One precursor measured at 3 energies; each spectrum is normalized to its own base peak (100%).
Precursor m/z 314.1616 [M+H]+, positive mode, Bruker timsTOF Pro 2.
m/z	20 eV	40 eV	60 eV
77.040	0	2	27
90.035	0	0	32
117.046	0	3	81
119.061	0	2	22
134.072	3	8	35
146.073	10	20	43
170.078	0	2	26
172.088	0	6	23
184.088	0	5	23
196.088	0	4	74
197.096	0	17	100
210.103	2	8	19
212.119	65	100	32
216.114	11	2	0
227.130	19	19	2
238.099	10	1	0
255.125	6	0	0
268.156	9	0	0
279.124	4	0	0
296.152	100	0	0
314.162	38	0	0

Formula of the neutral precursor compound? C16H19N5O2. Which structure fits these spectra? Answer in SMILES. Cc1ccc(C#N)c(N2CCCC(O)(Cc3nc(C)no3)C2)n1.
